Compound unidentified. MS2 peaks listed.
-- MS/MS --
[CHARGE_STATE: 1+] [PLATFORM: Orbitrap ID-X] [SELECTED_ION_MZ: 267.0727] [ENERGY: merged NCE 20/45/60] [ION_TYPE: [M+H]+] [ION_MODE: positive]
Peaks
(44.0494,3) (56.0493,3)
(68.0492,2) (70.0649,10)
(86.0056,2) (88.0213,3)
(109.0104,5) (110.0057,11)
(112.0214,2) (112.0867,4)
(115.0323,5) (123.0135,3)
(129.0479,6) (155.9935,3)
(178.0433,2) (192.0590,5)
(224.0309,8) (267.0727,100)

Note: [M+H]+ assumed; M = 267.0727 - 1.0073 = 266.0654 Da.
Q: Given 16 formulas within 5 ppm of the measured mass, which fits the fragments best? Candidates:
C10H16ClFN2OS -0.6 ppm, 82%
C8H12F2N4O2S +2.0 ppm, 77%
C11H14N4S2 -2.1 ppm, 100%
m/z 112.0867 -> C5H10N3+ (from C11H14N4S2); no match within C10H16ClFN2OS.
Final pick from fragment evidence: C11H14N4S2, at -2.1 ppm, RDBE 7.
Formulas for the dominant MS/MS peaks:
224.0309 C9H10N3S2+, loss of C2H5N
192.0590 C9H10N3S+, loss of C2H5NS
129.0479 C5H9N2S+, loss of C6H6N2S
115.0323 C4H7N2S+, loss of C7H8N2S
110.0057 C5H4NS+, loss of C6H11N3S
109.0104 C6H5S+, loss of C5H10N4S
70.0649 C4H8N+, loss of C7H7N3S2
Fragment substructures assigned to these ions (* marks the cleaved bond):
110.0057 *N=C(*)c1cccs1
70.0649 *CCNCC*
Top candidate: ZERENEX ZXG007313, C11H14N4S2, SMILES c1csc(C2=NN=C(N3CCNCC3)SC2)c1
